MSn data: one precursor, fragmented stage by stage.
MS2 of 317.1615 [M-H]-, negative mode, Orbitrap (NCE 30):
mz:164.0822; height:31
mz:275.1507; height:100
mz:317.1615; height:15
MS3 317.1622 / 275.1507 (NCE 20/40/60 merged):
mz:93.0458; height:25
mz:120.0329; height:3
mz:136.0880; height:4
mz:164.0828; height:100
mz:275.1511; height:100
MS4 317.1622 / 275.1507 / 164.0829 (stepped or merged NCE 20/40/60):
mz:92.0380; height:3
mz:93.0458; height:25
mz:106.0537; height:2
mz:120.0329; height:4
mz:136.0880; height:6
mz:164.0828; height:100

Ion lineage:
C16H21N4O3-, minus C2H2O gives C14H19N4O2-, minus C6H9NO gives C8H10N3O-
Formula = C16H22N4O3
Smiles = C(C)(=O)N1CCCC(C(=O)Nc2cc(C(=O)N(C)C)ccn2)C1
